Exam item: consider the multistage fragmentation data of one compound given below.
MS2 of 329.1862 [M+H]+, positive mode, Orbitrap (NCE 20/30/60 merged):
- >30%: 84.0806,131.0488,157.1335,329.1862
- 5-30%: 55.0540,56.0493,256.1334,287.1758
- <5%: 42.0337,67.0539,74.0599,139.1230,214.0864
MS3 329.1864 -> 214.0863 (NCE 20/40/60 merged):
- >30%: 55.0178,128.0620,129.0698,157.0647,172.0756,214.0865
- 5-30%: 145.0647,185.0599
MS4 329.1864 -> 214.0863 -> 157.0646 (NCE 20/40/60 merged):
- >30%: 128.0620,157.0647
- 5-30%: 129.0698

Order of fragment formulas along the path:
C19H25N2O3+ -(C6H13NO)-> C13H12NO2+ -(C2H3NO)-> C11H9O+
1. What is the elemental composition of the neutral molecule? C19H24N2O3
2. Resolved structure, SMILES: CC(=O)N(C)C1CCN(C(=O)CCc2cc3ccccc3o2)CC1
